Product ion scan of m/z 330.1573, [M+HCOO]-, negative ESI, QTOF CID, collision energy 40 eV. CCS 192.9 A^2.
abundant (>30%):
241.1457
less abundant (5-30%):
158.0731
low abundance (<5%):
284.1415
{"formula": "C15H19N5O", "fragments": "241.1457 C14H17N4-; 158.0731 C9H8N3-", "smiles": "Cc1cccc2c(NC3CCCN(C(N)=O)C3)ncnc12"}
